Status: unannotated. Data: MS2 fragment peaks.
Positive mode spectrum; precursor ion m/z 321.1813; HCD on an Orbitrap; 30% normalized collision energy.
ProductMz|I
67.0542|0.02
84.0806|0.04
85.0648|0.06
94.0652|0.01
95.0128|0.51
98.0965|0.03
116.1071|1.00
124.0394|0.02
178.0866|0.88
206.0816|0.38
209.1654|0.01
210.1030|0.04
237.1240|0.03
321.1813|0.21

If [M+H]+ is correct, the neutral compound is 321.1813 - 1.0073 = 320.1740 Da.
Tolerance 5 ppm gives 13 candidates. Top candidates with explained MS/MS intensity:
C10H24N8O2S -0.8 ppm, 69%
C17H24N2O4 +1.3 ppm, 99%
C11H25N6O3P +4.5 ppm, 58%
No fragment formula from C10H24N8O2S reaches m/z 209.1654, yet C17H24N2O4 explains it as C12H21N2O+.
Fragment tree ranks C17H24N2O4 first (+1.3 ppm, RDBE 7).
Which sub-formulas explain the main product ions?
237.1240 C12H17N2O3+, loss of C5H8O
206.0816 C11H12NO3+, loss of C6H13NO
178.0866 C10H12NO2+, loss of C7H13NO2
116.1071 C6H14NO+, loss of C11H11NO3
98.0965 C6H12N+, loss of C11H13NO4
95.0128 C5H3O2+, loss of C12H22N2O2
85.0648 C5H9O+, loss of C12H16N2O3
84.0806 C5H10N+, loss of C12H15NO4; tetrahydropyridinium (piperidine type)
Candidate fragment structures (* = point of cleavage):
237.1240 *N(C)C(=O)C1CCN(C(=O)c2ccoc2)CC1
206.0816 *C(=O)C1CCN(C(=O)c2ccoc2)CC1
178.0866 *C1CCN(C(=O)c2ccoc2)CC1
116.1071 *N(C)CC1CCCO1
Record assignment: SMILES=CN(CC1CCCO1)C(=O)C1CCN(C(=O)c2ccoc2)CC1; formula=C17H24N2O4
